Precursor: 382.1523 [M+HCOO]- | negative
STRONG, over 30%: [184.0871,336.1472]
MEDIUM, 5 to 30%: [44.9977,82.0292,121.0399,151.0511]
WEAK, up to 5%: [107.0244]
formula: C18H19N5O2
fragments: 336.1472 C18H18N5O2-, 151.0511 C7H7N2O2-, 82.0292 C4H4NO-
rdbe: 12
smiles: Cc1oncc1C(=O)NCCn1nc(-c2ccccn2)cc1C1CC1
instrument: Orbitrap ID-X
collision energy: merged NCE 15/20/60
